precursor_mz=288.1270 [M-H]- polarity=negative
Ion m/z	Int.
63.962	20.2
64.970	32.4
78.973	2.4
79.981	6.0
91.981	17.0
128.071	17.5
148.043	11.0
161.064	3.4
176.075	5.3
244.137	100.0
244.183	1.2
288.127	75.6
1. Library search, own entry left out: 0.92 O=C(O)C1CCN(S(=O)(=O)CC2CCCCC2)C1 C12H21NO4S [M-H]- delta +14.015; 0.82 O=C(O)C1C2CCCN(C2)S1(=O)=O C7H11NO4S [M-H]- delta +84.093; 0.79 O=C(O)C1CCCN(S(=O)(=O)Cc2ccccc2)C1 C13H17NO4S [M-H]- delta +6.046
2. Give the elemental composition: C13H23NO4S
3. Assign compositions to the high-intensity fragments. 244.137 C12H22NO2S-, 176.075 C7H14NO2S-, 148.043 C5H10NO2S-, 128.071 C6H10NO2-, 91.981 CH2NO2S-, 79.981 H2NO2S-, 64.970 HO2S-, 63.962 O2S-
4. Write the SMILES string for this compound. CC1CN(S(=O)(=O)CC2CCCCC2)CC1C(=O)O
5. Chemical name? rac-(3R,4R)-1-cyclohexylmethanesulfonyl-4-methylpyrrolidine-3-carboxylic acid
6. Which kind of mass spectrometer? Orbitrap ID-X
7. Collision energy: stepped or merged NCE 20/30/60
